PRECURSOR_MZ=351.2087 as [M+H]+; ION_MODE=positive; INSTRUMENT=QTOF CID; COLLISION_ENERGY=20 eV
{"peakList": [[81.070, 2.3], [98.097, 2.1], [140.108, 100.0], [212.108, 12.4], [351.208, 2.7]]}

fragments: 212.108 C11H15FNO2+, 140.108 C8H14NO+
formula: C19H27FN2O3
smiles: CC(=O)NC1CCC(Nc2cc(F)ccc2OCC2CCCO2)CC1
